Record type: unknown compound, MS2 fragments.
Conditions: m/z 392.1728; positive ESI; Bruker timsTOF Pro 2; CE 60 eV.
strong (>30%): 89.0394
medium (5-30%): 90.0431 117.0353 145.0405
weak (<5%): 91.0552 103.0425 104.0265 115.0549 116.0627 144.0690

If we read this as [M+H]+, the neutral should be 392.1728 - 1.0073 = 391.1655 Da.
Tolerance 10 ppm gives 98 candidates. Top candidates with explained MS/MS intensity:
C18H22FN5O4 -0.2 ppm, 100%
C19H26N3O4P -1.5 ppm, 100%
C20H26ClN3O3 -1.9 ppm, 100%
C21H21N5O3 +2.8 ppm, 100%
Tied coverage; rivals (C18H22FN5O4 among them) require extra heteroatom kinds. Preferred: C21H21N5O3, +2.8 ppm, RDBE 14.
Subformula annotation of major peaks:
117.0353 C8H5O+, loss of C13H17N5O2
89.0394 C7H5+, loss of C14H17N5O3
Identified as CC(C)OC(=O)c1cccc(-c2nnn(CC(=O)N3CCc4ccccc43)n2)c1 (molecular formula C21H21N5O3).
